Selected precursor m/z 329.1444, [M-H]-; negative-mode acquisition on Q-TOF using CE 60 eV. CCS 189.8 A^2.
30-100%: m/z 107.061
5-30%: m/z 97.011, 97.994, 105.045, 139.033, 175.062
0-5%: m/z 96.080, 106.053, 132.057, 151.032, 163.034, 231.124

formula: C17H22N4OS
smiles: CC(C)(C)n1nc(C2CC2)cc1C(=O)Nc1nc(C2CC2)cs1
